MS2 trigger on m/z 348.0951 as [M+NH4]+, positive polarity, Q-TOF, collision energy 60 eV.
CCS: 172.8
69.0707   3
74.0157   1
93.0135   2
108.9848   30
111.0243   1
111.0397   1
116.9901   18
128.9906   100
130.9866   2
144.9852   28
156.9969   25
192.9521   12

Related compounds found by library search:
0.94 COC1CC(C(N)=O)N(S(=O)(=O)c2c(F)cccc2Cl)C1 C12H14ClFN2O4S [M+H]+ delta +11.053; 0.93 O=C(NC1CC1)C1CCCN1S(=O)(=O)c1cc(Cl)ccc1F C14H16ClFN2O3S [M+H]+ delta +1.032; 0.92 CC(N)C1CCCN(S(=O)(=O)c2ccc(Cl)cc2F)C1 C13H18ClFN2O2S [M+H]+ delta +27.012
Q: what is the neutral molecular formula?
C14H16ClFN2O2S
Fragmentation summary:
192.9521 C6H3ClFO2S+; 128.9906 C6H3ClF+
How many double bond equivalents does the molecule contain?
7
Functional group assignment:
nitrile; sulfonamide; benzene ring; aryl fluoride; aryl chloride
Canonical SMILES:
O=S(=O)(c1ccc(F)cc1Cl)N(CCC#N)C(C)C1CC1
